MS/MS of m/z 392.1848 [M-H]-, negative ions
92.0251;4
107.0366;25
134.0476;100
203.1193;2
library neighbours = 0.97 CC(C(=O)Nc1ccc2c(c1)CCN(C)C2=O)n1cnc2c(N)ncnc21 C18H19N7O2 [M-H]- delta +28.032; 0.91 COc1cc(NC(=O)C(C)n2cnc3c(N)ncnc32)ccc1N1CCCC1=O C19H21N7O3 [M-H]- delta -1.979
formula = C20H23N7O2
precursor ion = C20H22N7O2-
groups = amide, benzene ring, pyrrolidine, imidazole, pyrimidine
smiles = Cc1cc(C(=O)N2CCCC2)ccc1NC(=O)C(C)n1cnc2c(N)ncnc21
name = 2-(6-amino-9H-purin-9-yl)-N-[2-methyl-4-(pyrrolidine-1-carbonyl)phenyl]propanamide
instrument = Bruker timsTOF Pro 2
collision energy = 60 eV
ccs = 208.3
